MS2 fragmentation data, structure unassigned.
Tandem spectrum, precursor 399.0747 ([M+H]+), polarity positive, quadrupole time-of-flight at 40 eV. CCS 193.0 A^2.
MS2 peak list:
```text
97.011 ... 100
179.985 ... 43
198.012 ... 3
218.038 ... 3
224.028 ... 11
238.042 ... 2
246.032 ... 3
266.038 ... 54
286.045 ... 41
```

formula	C18H17ClF2N2O2S
name	2-chloro-5-[1-(1,1-difluoroethyl)cyclopropaneamido]-N-[(thiophen-2-yl)methyl]benzamide
smiles	CC(F)(F)C1(C(=O)Nc2ccc(Cl)c(C(=O)NCc3cccs3)c2)CC1
